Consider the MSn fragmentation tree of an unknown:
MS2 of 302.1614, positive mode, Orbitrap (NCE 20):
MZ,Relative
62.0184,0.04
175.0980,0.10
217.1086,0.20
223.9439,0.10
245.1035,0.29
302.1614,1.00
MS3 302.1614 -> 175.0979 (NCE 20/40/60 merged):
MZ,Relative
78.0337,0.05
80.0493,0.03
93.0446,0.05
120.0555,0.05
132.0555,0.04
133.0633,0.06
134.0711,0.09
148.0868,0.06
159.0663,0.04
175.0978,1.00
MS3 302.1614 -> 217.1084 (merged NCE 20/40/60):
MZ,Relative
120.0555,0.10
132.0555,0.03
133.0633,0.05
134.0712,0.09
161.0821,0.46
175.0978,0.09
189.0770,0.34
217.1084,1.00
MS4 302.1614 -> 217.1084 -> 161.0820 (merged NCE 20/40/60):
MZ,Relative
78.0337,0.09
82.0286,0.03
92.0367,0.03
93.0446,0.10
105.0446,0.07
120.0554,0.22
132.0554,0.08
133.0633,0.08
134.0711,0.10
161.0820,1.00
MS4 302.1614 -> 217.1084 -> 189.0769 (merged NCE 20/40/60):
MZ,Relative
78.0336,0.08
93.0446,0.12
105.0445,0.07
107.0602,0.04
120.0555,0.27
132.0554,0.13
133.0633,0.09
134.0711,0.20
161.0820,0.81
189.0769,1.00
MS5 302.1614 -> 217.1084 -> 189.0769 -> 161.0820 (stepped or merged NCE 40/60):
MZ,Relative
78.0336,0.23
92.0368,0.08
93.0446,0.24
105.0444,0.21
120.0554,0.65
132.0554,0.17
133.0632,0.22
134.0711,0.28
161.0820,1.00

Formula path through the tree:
C15H20N5O2+ -(C6H9NO2)-> C9H11N4+
C15H20N5O2+ -(C4H7NO)-> C11H13N4O+ -(C3H4O)-> C8H9N4+
C15H20N5O2+ -(C4H7NO)-> C11H13N4O+ -(C2H4)-> C9H9N4O+ -(CO)-> C8H9N4+
Q: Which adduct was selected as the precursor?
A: [M+H]+
Q: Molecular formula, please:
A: C15H19N5O2
Q: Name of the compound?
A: N-cyclopropyl-4-{3-methyl-3H-imidazo[4,5-b]pyridin-2-yl}morpholine-2-carboxamide
Q: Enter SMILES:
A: Cn1c(N2CCOC(C(=O)NC3CC3)C2)nc2cccnc21
